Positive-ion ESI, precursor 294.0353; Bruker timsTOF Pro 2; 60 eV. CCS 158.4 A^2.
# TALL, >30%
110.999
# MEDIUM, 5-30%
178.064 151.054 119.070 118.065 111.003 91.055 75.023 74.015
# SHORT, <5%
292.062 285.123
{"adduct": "[M+H-NH3]+", "formula": "C14H15ClN2O2S", "smiles": "NC(CNS(=O)(=O)c1ccccc1Cl)c1ccccc1"}
